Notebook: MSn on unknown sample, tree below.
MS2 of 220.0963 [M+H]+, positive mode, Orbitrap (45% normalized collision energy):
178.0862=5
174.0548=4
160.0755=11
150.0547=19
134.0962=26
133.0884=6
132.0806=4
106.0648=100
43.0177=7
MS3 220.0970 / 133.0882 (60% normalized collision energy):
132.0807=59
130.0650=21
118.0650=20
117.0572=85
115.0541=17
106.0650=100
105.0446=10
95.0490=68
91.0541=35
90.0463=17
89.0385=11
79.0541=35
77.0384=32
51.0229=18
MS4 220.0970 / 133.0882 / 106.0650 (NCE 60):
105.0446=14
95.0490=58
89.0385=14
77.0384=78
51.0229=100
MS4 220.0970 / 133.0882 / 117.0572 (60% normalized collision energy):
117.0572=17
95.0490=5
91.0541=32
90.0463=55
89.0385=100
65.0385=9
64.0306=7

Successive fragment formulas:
C12H14NO3+, minus C3H3O3 gives C9H11N+, minus C2H3 gives C7H8N+
C12H14NO3+, minus C3H3O3 gives C9H11N+, minus CH4 gives C8H7N+
Molecular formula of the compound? C12H13NO3
Predicted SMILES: OC(=O)c1ccc2c(c1)CCCN2C(C)=O
